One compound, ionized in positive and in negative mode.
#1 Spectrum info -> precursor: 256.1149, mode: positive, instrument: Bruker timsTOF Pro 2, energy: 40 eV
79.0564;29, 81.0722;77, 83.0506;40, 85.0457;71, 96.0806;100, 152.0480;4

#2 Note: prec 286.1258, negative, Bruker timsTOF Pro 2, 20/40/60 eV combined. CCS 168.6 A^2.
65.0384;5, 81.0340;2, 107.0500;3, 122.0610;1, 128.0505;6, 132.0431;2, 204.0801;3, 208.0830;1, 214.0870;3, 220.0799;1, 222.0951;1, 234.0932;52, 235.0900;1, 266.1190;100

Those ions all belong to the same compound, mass 287.1338 from 256.1149 as [M+H-CH3OH]+, 287.1331 from 286.1258 as [M-H]-.
FORMULA: C14H19F2NO3
FRAGMENTS: from the [M-H]- precursor, 266.1190 C14H17FNO3-; 234.0932 C13H13FNO2-; 65.0384 C5H5-
SMILES: COCC(NC(=O)C1CCC(F)(F)C1)c1ccc(C)o1
NAME: 3,3-difluoro-N-[2-methoxy-1-(5-methylfuran-2-yl)ethyl]cyclopentane-1-carboxamide
